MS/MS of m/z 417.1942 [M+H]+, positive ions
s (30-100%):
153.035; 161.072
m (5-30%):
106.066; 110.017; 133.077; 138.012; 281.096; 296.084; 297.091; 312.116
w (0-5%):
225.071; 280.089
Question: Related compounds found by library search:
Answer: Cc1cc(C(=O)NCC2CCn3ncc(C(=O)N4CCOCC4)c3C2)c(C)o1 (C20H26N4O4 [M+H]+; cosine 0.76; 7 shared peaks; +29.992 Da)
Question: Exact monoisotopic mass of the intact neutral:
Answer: 416.1860
Question: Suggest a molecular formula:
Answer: C21H25FN4O4
Question: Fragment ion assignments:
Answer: 312.116 C17H15FN3O2+, 296.084 C16H11FN3O2+, 280.089 C16H11FN3O+, 153.035 C8H6FO2+
Question: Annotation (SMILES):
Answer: COc1cccc(F)c1C(=O)NCC1CCn2ncc(C(=O)N3CCOCC3)c2C1
Question: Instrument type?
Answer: Bruker timsTOF Pro 2
Question: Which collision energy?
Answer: 60 eV
Question: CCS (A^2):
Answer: 195.9
